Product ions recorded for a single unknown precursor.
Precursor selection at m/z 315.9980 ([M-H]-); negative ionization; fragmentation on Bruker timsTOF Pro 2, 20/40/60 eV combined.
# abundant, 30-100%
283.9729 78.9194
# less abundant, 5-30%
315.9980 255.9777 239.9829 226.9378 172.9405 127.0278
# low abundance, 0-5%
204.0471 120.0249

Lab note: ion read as [M-H]-, so M = 315.9980 + 1.0073 = 317.0053 Da.
Elemental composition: C12H13BrFNO3, -3.2 ppm, RDBE 6.
Assigned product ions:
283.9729 C11H8BrFNO2-, loss of methanol (CH4O)
255.9777 C10H8BrFNO-, loss of C2H4O2
239.9829 C10H8BrFN-, loss of C2H4O3
172.9405 C6H3BrF-, loss of C6H9NO3
127.0278 C5H5NO3-, loss of C7H7BrF
78.9194 Br-, loss of C12H12FNO3; bromide
Fragment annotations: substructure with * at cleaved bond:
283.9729 *C(=O)C(CC)NC(=O)c1ccc(F)c(Br)c1
255.9777 *C(CC)NC(=O)c1ccc(F)c(Br)c1
172.9405 *c1ccc(F)c(Br)c1
Record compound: methyl 2-[(3-bromo-4-fluorophenyl)formamido]butanoate [C12H13BrFNO3] CCC(NC(=O)c1ccc(F)c(Br)c1)C(=O)OC
Configuration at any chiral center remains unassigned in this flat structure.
